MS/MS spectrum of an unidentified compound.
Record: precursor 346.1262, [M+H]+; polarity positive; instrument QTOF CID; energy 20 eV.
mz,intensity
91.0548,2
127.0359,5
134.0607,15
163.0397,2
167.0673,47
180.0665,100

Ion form [M+H]+; neutral M computed as 346.1262 - 1.0073 = 345.1189.
67 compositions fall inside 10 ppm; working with C19H17F2NO3 (+3.7 ppm; RDBE 11).
Can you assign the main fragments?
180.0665 C9H10NO3+, loss of C10H8F2
167.0673 C10H9F2+, loss of C9H9NO3
127.0359 C7H5F2+, loss of C12H13NO3
Fragment-to-structure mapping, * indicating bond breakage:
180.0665 *NC(=O)c1cccc(CC(=O)O)c1
167.0673 *C1(c2c(F)cccc2F)CCC1
Taken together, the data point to 2-(3-{[1-(2,6-difluorophenyl)cyclobutyl]carbamoyl}phenyl)acetic acid (C19H17F2NO3; C1(NC(=O)c2cccc(CC(=O)O)c2)(c2c(F)cccc2F)CCC1).
